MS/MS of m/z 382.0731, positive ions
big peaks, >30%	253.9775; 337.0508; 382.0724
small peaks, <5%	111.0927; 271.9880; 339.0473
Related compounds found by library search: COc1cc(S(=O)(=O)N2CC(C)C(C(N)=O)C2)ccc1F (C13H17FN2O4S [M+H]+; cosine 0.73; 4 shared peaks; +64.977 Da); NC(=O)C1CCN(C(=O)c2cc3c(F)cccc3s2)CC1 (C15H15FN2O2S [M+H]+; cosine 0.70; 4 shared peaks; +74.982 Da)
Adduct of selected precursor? [M+H]+
Computed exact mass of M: 381.0647
Formulas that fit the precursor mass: C11H21ClFNO8S (-0.6 ppm), C17H17Cl2N3O3 (+3.0 ppm), C10H18F2NO10P (+5.7 ppm), C9H13F5N5O4P (+8.6 ppm), C17H20NO3PS2 (+9.5 ppm); 159 CHNOPSFCl formulas within 10 ppm
What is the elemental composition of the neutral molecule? C17H17Cl2N3O3
For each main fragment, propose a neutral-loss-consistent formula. 337.0508 C16H15Cl2N2O2+, 253.9775 C11H6Cl2NO2+
Rings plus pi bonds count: 10
Best-matching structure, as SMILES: Cc1oc(-c2ccc(Cl)c(Cl)c2)nc1C(=O)N1CCC(C)(C(N)=O)C1
Which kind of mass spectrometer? Bruker timsTOF Pro 2
Energy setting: 20 eV
CCS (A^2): 188.2
